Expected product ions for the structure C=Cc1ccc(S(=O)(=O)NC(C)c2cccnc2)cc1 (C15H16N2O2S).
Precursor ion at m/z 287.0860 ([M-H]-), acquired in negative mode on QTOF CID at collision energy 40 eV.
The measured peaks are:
    mass=103.055, height=57
    mass=119.052, height=25
    mass=167.017, height=100
